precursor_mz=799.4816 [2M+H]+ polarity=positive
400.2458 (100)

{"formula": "C20H29N7O2", "fragments": "400.2458 C20H30N7O2+", "instrument": "Bruker timsTOF Pro 2", "collision_energy": "40 eV", "ccs": "283.2"}
